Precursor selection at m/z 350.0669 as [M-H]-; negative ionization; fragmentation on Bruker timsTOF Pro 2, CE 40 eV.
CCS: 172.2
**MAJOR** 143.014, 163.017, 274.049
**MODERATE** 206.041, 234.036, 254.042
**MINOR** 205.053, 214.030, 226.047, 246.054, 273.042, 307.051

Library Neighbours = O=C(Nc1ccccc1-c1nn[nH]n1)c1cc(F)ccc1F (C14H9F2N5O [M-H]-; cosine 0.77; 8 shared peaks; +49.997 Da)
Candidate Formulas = C15H9F4N5O (-0.4 ppm), C14H20Cl2FN3S (+0.8 ppm), C10H15F2N7OS2 (-1.7 ppm), C11H24Cl2FN3S2 (-8.8 ppm); 104 CHNOPSFCl formulas within 10 ppm
Formula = C15H9F4N5O
Precursor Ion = C15H8F4N5O-
Fragments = 163.017 C7H3F4-
Groups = amide; benzene ring; trifluoromethyl; aryl fluoride
Smiles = O=C(Nc1ccccc1-c1nn[nH]n1)c1cccc(C(F)(F)F)c1F
